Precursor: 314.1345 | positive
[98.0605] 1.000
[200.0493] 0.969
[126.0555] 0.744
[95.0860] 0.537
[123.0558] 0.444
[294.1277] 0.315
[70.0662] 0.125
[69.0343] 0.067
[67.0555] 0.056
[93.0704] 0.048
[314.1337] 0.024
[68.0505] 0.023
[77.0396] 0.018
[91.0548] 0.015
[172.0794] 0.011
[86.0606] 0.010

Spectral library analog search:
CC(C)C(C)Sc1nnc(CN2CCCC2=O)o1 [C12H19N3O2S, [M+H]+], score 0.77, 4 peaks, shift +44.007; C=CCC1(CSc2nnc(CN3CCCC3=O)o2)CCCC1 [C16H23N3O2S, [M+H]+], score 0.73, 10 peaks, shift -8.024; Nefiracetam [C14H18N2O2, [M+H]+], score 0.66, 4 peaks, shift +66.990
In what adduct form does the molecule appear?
[M+H]+
What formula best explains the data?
C14H20FN3O2S
Exercise: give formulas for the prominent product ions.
294.1277 C14H20N3O2S+, 200.0493 C7H10N3O2S+, 123.0558 C6H7N2O+, 98.0605 C5H8NO+, 95.0860 C7H11+
What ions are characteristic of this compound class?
70.0662 = pyrrolinium (proline/pyrrolidine immonium)
Elucidated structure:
O=C1CCCN1Cc1nnc(SCC2(F)CCCCC2)o1
Which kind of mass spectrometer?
Bruker timsTOF Pro 2
CE:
stepped 20/40/60 eV
CCS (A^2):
173.7
